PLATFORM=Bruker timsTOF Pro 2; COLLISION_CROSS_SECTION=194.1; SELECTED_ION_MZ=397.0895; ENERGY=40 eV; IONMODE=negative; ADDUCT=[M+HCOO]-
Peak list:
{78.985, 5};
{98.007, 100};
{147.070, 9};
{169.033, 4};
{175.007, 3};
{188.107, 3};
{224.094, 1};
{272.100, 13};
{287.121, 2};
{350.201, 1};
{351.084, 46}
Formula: C16H20N2O3S2
Smiles: Cc1cnc(C(C)(C)NC(=O)c2cccc(CS(C)(=O)=O)c2)s1
